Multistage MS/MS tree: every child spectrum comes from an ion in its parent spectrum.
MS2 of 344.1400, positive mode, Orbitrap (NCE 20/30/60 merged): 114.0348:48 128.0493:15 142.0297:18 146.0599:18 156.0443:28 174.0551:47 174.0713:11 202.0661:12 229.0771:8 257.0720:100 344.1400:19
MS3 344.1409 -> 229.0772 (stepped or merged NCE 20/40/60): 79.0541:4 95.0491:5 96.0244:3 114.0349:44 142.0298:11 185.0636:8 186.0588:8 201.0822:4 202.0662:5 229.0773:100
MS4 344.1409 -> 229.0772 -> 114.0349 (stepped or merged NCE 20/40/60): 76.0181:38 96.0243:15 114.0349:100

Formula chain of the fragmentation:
C18H19FN3O3+ -(C5H9NO2)-> C13H10FN2O+
Q: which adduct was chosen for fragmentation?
[M+H]+
What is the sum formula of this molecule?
C18H18FN3O3
Assigned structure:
Cc1ccc(NC(=O)c2ccc(F)cn2)cc1C(=O)N1CCOCC1
